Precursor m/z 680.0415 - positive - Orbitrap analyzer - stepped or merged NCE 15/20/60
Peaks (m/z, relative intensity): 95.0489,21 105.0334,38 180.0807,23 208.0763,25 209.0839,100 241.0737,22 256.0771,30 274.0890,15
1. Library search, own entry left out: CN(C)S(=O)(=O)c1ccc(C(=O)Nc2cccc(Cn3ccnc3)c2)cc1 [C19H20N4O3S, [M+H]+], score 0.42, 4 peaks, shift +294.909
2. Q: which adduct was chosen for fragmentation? [M+NH4]+
3. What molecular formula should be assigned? C25H14BrF11N2O2
4. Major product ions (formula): 256.0771 C15H11FNO2+; 209.0839 C14H11NO+; 180.0807 C13H10N+; 105.0334 C7H5O+
5. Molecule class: Benzenoids > Benzene and substituted derivatives > Anilides
6. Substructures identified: amide; benzene ring; trifluoromethyl; aryl fluoride; aryl bromide
7. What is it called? broflanilide
8. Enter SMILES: CN(C(=O)c1ccccc1)c1cccc(C(=O)Nc2c(Br)cc(C(F)(C(F)(F)F)C(F)(F)F)cc2C(F)(F)F)c1F
